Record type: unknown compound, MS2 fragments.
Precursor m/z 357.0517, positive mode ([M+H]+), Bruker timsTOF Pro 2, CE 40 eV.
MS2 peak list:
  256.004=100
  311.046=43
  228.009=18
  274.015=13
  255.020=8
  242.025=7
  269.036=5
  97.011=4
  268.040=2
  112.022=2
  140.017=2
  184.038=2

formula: C15H11F3N2O3S
smiles: C1CC1(NC(=O)c1csc(-c2cccc(C(F)(F)F)c2)n1)C(=O)O
